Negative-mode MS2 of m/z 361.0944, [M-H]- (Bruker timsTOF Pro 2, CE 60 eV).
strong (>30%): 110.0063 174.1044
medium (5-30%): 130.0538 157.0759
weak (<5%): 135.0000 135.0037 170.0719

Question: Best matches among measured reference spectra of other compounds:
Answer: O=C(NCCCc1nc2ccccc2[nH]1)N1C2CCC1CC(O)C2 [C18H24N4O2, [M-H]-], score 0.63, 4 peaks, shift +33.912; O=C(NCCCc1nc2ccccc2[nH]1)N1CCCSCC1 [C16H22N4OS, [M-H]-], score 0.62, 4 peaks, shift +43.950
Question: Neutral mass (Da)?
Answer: 362.1013
Question: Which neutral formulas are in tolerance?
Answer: C17H16F2N4OS (+1.1 ppm), C17H11FN8O (-6.4 ppm), C13H22ClF3N2O2S (-7.1 ppm), C13H18F4O7 (+7.8 ppm); 116 CHNOPSFCl formulas within 10 ppm
Question: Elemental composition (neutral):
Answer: C17H16F2N4OS
Question: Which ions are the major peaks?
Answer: 157.0759 C10H9N2-; 130.0538 C8H6N2-; 110.0063 C5H4NS-
Question: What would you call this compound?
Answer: N-[3-(1H-1,3-benzodiazol-2-yl)propyl]-2-[(difluoromethyl)sulfanyl]pyridine-3-carboxamide
Question: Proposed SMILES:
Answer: O=C(NCCCc1nc2ccccc2[nH]1)c1cccnc1SC(F)F
